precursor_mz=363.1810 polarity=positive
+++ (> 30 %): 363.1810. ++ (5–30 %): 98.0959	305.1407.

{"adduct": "[M+H]+", "candidate_formulas": "C21H22N4O2 (-1.5 ppm), C20H26O6 (+2.2 ppm), C15H27ClF4N2O (-3.0 ppm), C10H24F2N6O6 (+3.3 ppm); 33 CHNOPSFCl formulas within 5 ppm", "formula": "C21H22N4O2", "fragments": "305.1407 C18H17N4O+; 98.0959 C6H12N+", "groups": "amide, benzene ring, morpholine", "smiles": "CC1CN(C(=O)c2nc(-c3ccccc3)n(-c3ccccc3)n2)CC(C)O1", "instrument": "Orbitrap ID-X", "collision_energy": "NCE 20%"}
